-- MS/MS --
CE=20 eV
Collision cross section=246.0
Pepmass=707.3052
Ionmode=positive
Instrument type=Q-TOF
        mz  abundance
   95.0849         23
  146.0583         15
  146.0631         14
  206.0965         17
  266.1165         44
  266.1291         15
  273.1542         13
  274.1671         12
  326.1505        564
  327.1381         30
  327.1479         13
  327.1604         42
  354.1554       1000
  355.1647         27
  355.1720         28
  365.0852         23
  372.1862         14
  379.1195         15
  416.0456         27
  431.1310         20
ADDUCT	[2M+H]+
FORMULA	C18H19N5O3
FRAGMENTS	354.1554 C18H20N5O3+; 326.1505 C18H20N3O3+; 266.1165 C17H16NO2+
RDBE	12
SMILES	C#CCCC1(CCC(=O)Nc2ccc(C3CC(=O)NC(=O)N3)cc2)N=N1
NAME	3-[3-(but-3-yn-1-yl)-3H-diazirin-3-yl]-N-[4-(2,6-dioxo-1,3-diazinan-4-yl)phenyl]propanamide
